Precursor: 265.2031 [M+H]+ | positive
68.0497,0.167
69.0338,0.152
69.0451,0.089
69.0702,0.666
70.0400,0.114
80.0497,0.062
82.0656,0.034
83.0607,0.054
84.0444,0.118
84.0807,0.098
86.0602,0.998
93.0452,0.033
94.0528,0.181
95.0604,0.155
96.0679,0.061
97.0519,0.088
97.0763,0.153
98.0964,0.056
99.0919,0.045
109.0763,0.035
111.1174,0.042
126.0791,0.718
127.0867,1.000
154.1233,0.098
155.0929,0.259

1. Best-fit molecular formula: C14H24N4O
2. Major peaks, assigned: 155.0929 C6H11N4O+, 94.0528 C5H6N2+, 86.0602 C4H8NO+, 69.0702 C5H9+, 68.0497 C4H6N+
3. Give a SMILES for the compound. CC1(C)CCCC(NC2COCC2n2ccnn2)C1
4. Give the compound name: (3R,4S)-N-(3,3-dimethylcyclohexyl)-4-(1H-1,2,3-triazol-1-yl)oxolan-3-amine
5. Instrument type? Bruker timsTOF Pro 2
6. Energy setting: 40 eV
7. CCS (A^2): 165.4
